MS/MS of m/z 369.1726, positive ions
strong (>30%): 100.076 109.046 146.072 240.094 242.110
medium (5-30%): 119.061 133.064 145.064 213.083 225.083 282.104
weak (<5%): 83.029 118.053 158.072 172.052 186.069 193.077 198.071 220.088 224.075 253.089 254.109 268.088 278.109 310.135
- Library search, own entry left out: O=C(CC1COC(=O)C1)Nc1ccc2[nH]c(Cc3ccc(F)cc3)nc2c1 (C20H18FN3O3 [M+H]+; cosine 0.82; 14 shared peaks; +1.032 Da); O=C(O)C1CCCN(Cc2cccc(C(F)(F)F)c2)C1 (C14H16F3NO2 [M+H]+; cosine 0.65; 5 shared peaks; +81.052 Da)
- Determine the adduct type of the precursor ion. [M+H]+
- Which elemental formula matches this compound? C20H21FN4O2
- For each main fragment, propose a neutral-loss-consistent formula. 240.094 C14H11FN3+; 109.046 C7H6F+; 100.076 C5H10NO+
- Groups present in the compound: amide; benzene ring; imidazole; aryl fluoride
- Structure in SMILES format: CNC(=O)CCCC(=O)Nc1ccc2[nH]c(Cc3ccc(F)cc3)nc2c1
- Instrument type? Bruker timsTOF Pro 2
- Collision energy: 60 eV
- Collision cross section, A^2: 199.8
